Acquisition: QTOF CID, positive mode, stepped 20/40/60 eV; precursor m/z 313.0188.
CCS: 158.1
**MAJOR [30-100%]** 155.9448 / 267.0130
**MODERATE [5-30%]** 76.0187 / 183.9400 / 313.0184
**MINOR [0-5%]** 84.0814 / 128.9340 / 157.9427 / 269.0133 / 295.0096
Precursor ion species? [M+H]+. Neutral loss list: CH2O2 (formic acid (or H2O + CO)) to 267.0130. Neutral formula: C12H13BrN2O3. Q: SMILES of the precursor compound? O=C(O)C1CCCCN1C(=O)c1ccc(Br)cn1.
